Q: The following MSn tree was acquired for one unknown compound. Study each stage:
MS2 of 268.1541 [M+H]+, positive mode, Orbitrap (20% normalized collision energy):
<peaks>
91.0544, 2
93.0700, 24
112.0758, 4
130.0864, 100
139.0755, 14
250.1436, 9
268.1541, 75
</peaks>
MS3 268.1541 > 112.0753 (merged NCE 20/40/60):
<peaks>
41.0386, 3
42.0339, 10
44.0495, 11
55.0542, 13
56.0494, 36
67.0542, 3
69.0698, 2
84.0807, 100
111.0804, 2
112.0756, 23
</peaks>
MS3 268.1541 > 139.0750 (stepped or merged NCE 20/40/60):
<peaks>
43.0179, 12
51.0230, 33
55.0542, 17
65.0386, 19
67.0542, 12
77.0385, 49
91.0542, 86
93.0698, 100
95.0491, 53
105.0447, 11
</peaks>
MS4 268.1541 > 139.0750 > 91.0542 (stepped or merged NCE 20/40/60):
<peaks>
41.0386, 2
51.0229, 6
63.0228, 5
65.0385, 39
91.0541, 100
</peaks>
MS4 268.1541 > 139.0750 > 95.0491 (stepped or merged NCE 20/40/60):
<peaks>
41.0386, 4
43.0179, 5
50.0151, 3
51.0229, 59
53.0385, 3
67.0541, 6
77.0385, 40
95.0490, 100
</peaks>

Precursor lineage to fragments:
C14H22NO4+ -(C8H12O3)-> C6H10NO+
C14H22NO4+ -(C6H11NO2)-> C8H11O2+ -(CH4O2)-> C7H7+
C14H22NO4+ -(C6H11NO2)-> C8H11O2+ -(C2H4O)-> C6H7O+
Q: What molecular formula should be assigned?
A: C14H21NO4
Q: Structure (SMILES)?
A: O=C(O)C1CCCN(C(=O)C2CC23CCOCC3)C1
